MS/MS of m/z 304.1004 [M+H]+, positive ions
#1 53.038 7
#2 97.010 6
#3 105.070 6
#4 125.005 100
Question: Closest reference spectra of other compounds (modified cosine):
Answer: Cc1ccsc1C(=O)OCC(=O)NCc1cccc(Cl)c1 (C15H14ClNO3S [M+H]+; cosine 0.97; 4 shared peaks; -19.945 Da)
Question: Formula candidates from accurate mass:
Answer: C16H17NO3S (+0.7 ppm), C9H23ClN3O2PS (-1.9 ppm), C11H18ClN5OS (+3.5 ppm); 23 CHNOPSFCl formulas within 5 ppm
Question: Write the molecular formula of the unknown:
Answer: C16H17NO3S
Question: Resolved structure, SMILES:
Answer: Cc1cccc(CNC(=O)COC(=O)c2ccc(C)s2)c1
Question: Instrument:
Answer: Orbitrap ID-X
Question: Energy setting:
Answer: NCE 60
